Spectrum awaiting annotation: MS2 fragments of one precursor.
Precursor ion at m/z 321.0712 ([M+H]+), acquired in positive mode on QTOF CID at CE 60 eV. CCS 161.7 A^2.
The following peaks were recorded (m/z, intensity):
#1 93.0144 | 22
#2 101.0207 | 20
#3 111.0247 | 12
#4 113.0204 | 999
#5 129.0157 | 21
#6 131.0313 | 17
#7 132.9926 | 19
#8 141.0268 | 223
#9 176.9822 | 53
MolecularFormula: C12H14F2N2O4S
Which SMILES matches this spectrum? COC1CC(C(N)=O)N(S(=O)(=O)c2cccc(F)c2F)C1
